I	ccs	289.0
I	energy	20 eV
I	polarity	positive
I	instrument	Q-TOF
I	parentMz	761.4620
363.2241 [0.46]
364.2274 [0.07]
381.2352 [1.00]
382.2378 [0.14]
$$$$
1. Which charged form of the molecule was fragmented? [2M+H]+
2. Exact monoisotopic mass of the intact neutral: 380.2275
3. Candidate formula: C21H30F2N2O2
4. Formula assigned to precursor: C42H61F4N4O4+
5. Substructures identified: alcohol, urea, benzene ring, piperidine, aryl fluoride
6. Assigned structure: CCC1(O)CCC(NC(=O)N2CCC(C(F)c3ccccc3F)CC2)CC1
7. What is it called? N-(4-ethyl-4-hydroxycyclohexyl)-4-[fluoro(2-fluorophenyl)methyl]piperidine-1-carboxamide
